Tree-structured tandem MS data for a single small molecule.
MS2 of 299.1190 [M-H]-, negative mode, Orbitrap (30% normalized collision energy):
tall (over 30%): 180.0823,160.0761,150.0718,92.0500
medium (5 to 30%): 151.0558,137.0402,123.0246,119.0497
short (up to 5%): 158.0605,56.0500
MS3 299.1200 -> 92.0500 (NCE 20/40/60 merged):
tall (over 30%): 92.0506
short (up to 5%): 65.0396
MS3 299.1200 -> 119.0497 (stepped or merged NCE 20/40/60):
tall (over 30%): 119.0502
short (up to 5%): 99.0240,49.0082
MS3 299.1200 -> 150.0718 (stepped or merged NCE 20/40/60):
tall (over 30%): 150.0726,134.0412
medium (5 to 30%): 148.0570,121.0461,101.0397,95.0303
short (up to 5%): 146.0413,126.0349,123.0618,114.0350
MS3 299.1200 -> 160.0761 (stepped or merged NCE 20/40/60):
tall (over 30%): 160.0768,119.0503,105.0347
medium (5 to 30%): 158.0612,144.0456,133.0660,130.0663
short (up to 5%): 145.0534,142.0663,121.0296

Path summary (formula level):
C17H16FN2O2- -(C11H10FNO2)-> C6H6N-
C17H16FN2O2- -(C9H9FN2O)-> C8H7O-
C17H16FN2O2- -(C8H7NO2)-> C9H9FN-
C17H16FN2O2- -(C7H6FNO)-> C10H10NO-
- Predicted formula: C17H17FN2O2
- 2D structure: O=C(Nc1ccccc1)N1CCOC(c2ccc(F)cc2)C1
